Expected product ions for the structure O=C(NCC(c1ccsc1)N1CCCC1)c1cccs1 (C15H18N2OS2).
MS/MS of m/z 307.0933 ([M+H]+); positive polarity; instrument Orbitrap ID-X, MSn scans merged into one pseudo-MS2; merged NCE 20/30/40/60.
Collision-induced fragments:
110.990 (100, C5H3OS+), 218.993 (15, C11H7OS2+), 82.995 (12, C4H3S+), 236.020 (11, C11H10NOS2+), 147.026 (6, C9H7S+), 152.016 (6, C7H6NOS+), 190.998 (5), 189.990 (4), 134.006 (4, C7H4NS+), 307.092 (3, C15H19N2OS2+)
